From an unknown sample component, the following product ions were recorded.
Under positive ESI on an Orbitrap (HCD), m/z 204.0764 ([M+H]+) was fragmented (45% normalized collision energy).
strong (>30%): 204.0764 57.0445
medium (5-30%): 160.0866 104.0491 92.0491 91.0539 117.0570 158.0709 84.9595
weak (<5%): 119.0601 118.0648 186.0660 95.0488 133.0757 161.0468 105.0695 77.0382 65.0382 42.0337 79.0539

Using [M+H]+, the arithmetic 204.0764 - 1.0073 gives 203.0691 Da for M.
Mass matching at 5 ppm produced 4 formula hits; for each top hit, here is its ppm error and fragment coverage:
C7H13ClF3N +1.3 ppm, 0%
C10H9N3O2 -1.7 ppm, 98%
C5H10ClN7 +2.5 ppm, 33%
C5H9F4N3O +4.7 ppm, 44%
m/z 160.0866 cannot arise from C5H9F4N3O, but from C10H9N3O2 it is readily C9H10N3+.
Fragments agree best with C10H9N3O2, which has 8 rings plus double bonds and a -1.7 ppm error.
My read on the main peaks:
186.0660 C10H8N3O+, loss of water (H2O)
160.0866 C9H10N3+, loss of carbon dioxide (CO2)
158.0709 C9H8N3+, loss of formic acid (or H2O + CO) (CH2O2)
95.0488 C6H7O+, loss of C4H3N3O
77.0382 C6H5+, loss of C4H5N3O2; phenyl
Structure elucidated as c1cc(-c2ncnn2C)ccc1C(=O)O; its formula is C10H9N3O2.
